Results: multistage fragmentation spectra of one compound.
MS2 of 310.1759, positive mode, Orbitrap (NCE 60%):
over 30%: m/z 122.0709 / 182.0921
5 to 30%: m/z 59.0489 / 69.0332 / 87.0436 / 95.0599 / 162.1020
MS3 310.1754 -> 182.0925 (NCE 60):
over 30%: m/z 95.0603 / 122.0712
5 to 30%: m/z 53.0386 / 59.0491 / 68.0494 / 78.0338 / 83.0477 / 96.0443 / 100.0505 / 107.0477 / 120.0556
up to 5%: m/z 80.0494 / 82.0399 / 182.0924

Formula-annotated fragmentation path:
C15H24N3O4+ -(C7H12O2)-> C8H12N3O2+
- Precursor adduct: [M+H]+
- Molecular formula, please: C15H23N3O4
- Any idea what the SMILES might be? COC(=O)C1CCn2c(nnc2C2(OC(C)C)CCOC2)C1
